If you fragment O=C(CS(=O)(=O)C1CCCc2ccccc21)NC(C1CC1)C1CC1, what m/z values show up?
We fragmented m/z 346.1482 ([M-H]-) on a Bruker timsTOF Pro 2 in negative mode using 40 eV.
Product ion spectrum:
63.963 : 30 O2S-
78.987 : 56 CH3O2S-
85.066 : 9
108.081 : 4 C7H10N-
110.099 : 5 C7H12N-
152.108 : 100 C9H14NO-
215.063 : 70 C9H13NO3S-
282.187 : 5
Ion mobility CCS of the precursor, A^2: 183.3
